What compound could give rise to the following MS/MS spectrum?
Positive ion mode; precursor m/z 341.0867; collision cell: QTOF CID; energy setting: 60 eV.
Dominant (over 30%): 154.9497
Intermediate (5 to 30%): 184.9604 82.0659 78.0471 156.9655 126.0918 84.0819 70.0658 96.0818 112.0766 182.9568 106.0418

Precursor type [M+H]+; M(neutral) = 341.0867 - 1.0073 = 340.0794 Da.
Allowing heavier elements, C15H21BrN2O2 fits at +2.3 ppm (RDBE 6).
Annotated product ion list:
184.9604 C7H6BrO+, loss of C8H16N2O
156.9655 C6H6Br+, loss of C9H16N2O2
154.9497 C6H4Br+, loss of C9H18N2O2
126.0918 C7H12NO+, loss of C8H10BrNO
84.0819 C5H10N+, loss of C10H12BrNO2; tetrahydropyridinium (piperidine type)
82.0659 C5H8N+, loss of C10H14BrNO2
78.0471 C6H6+, loss of C9H16BrN2O2
Structural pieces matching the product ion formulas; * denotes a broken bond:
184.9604 *COc1ccc(Br)cc1
156.9655 *c1ccc(Br)cc1
154.9497 *c1ccc(Br)cc1
82.0659 *C1CCCN(*)C1
All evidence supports C15H21BrN2O2 with the connectivity CNCC1CCCN(C(=O)COc2ccc(Br)cc2)C1.
